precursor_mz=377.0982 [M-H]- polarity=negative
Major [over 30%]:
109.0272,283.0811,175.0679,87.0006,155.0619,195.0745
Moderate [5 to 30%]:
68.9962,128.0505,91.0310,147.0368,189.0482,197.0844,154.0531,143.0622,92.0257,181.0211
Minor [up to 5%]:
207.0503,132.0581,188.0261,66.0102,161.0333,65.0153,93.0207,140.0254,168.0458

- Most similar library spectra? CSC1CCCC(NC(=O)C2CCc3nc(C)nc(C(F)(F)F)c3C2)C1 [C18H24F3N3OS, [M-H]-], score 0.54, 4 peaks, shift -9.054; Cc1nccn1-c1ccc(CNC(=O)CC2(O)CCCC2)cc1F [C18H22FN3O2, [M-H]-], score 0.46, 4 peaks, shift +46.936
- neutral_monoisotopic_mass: 378.1052
- Identify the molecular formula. C16H13F3N6O2
- What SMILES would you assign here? Oc1cc(-c2noc(C3(C(F)(F)F)CCN(c4ccccn4)C3)n2)ncn1
- Instrument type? Bruker timsTOF Pro 2
- Energy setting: 60 eV
- Collision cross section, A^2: 193.2
